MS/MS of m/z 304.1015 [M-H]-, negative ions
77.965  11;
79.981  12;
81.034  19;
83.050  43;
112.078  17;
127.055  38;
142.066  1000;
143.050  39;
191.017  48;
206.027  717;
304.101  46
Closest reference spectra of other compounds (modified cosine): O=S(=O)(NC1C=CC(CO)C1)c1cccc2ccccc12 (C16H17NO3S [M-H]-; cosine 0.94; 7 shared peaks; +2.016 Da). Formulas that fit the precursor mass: C16H19NO3S (+0.7 ppm), C11H20ClN5OS (+3.5 ppm), C9H22ClFN3O3P (+5.4 ppm), C14H16FN5S (-7.4 ppm), C9H19F3N3O3P (-9.3 ppm); 38 CHNOPSFCl formulas within 10 ppm. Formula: C16H19NO3S. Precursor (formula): C16H18NO3S-. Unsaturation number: 8. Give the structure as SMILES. O=S(=O)(NCC1CCCC1O)c1cccc2ccccc12. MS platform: Bruker timsTOF Pro 2. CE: 40 eV. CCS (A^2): 171.1.
